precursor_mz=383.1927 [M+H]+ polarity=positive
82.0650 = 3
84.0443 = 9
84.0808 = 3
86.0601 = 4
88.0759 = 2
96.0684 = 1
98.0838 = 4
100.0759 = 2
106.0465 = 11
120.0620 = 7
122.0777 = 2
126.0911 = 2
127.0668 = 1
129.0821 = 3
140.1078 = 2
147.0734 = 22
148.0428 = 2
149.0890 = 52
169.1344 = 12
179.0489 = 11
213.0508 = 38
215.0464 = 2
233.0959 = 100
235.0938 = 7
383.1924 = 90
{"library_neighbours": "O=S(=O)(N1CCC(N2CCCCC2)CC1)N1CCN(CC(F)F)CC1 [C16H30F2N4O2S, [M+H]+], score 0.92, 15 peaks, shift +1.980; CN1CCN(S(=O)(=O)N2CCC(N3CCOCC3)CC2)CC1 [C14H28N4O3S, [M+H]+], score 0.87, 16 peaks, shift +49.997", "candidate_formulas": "C15H28F2N4O3S (+1.1 ppm), C26H23FN2 (+2.3 ppm), C15H31N2O7P (-3.8 ppm), C21H32ClO2P (+6.7 ppm); 71 CHNOPSFCl formulas within 10 ppm", "formula": "C15H28F2N4O3S", "fragments": "233.0959 C9H17N2O3S+, 169.1344 C9H17N2O+, 149.0890 C6H11F2N2+, 147.0734 C6H9F2N2+, 106.0465 C4H6F2N+", "smiles": "S(=O)(=O)(N1CCC(N2CCOCC2)CC1)N1CCN(CC(F)F)CC1", "instrument": "Bruker timsTOF Pro 2", "collision_energy": "stepped 20/40/60 eV", "ccs": "185.6"}
